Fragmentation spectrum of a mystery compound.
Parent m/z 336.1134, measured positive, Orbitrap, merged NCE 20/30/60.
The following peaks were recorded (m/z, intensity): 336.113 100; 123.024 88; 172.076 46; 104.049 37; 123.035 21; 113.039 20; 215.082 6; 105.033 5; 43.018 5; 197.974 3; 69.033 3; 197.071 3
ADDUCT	[M+H]+
FORMULA	C19H14FN3O2
SMILES	Cc1oc(-c2ccccc2)nc1Cc1noc(-c2cccc(F)c2)n1
